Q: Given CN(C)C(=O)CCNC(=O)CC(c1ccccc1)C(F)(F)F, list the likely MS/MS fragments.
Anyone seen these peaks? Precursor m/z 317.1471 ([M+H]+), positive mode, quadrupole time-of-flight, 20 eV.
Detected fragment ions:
# M/Z, I, ion
72.0447, 6, C3H6NO+
100.0760, 21, C5H10NO+
117.1026, 11, C5H13N2O+
230.0792, 14, C11H11F3NO+
272.0897, 100, C13H13F3NO2+
317.1476, 23, C15H20F3N2O2+
Collision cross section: 167.6
